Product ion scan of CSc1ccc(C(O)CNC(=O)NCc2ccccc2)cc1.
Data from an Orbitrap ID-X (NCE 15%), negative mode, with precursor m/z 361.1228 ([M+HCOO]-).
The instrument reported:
361.1229 45
315.1172 277 C17H19N2O2S-
208.0431 76 C10H10NO2S-
165.0372 23 C9H9OS-
149.0716 24 C8H9N2O-
44.9976 999
